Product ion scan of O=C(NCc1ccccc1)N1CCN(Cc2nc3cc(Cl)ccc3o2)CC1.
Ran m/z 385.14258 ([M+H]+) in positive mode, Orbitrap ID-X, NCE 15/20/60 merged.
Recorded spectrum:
0-5%: 44.04932 [C2H6N+]
5-30%: 56.04924 [C3H6N+]	70.06480 [C4H8N+]
30-100%: 99.09128 [C5H11N2+]	252.08970 [C12H15ClN3O+]
